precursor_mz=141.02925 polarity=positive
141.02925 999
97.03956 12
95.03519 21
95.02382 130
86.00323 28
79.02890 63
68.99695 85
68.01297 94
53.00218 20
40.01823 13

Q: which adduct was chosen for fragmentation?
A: [M+H]+
Q: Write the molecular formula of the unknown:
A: C5H4N2O3
Q: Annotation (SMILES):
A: O=C(O)c1c[nH]ncc1=O
Q: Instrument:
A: Orbitrap ID-X
Q: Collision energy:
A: merged NCE 20/45/60
